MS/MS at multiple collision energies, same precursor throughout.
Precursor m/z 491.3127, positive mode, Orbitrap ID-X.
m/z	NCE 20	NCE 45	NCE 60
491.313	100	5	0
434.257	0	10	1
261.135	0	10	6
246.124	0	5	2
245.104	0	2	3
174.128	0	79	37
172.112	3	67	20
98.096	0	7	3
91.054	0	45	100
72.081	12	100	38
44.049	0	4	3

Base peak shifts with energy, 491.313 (C28H39N6O2+) first, then 91.054 (C7H7+) at the top of the ramp.
adduct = [M+H]+
fragments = 434.257 C25H32N5O2+, 174.128 C12H16N+, 172.112 C12H14N+, 91.054 C7H7+, 72.081 C4H10N+
formula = C28H38N6O2
class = Piperidines / Benzylpiperidines
smiles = COc1cc2nc(N3CCCN(C)CC3)nc(NC3CCN(Cc4ccccc4)CC3)c2cc1OC
